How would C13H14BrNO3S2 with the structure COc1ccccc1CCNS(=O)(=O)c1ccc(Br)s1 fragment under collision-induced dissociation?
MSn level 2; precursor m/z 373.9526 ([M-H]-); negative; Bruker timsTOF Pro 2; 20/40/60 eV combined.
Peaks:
Mz 64.9701; I 7; ion HO2S-
Mz 78.9180; I 27; ion Br-
Mz 80.9806; I 83; ion C4HS-
Mz 94.9844; I 4
Mz 106.0434; I 6; ion C7H6O-
Mz 160.9058; I 17; ion C4H2BrS-
Mz 294.0244; I 100; ion C13H12NO3S2-
Mz 373.9523; I 62; ion C13H13BrNO3S2-
